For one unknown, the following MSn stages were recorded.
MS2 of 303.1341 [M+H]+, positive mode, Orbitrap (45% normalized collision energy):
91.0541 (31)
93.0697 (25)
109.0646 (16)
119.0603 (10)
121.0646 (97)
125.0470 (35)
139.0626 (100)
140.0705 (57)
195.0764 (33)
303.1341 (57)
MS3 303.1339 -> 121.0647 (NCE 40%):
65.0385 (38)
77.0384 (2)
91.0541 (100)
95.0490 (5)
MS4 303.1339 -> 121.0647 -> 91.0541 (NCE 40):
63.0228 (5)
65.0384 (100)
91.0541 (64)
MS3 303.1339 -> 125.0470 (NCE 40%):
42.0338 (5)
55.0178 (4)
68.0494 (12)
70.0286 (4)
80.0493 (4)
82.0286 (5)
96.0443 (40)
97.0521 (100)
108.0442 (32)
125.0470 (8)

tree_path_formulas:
C16H19N2O4+ -(C8H10N2O3)-> C8H9O+ -(CH2O)-> C7H7+
C16H19N2O4+ -(C10H12NO2)-> C6H7NO2+
Formula	C16H18N2O4
Smiles	COc1ccccc1CNC(=O)c1cc(=O)c(OC)cn1C
